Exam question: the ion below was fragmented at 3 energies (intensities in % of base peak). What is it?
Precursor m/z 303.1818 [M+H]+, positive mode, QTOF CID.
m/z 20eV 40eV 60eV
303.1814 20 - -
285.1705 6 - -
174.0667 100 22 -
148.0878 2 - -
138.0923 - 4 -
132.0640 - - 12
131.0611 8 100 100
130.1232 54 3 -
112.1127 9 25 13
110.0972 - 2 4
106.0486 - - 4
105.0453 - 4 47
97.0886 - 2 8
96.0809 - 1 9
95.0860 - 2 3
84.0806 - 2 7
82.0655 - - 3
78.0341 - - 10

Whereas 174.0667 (C9H8N3O+) is the most intense fragment under gentle conditions, 131.0611 (C8H7N2+) prevails under harsh ones.
Fragments: 174.0667 C9H8N3O+; 131.0611 C8H7N2+; 130.1232 C7H16NO+; 112.1127 C7H14N+; 105.0453 C6H5N2+
Formula: C16H22N4O2
Name: 2-(2-hydroxypropan-2-yl)-N-({imidazo[1,2-a]pyridin-2-yl}methyl)pyrrolidine-1-carboxamide
Smiles: CC(C)(O)C1CCCN1C(=O)NCc1cn2ccccc2n1
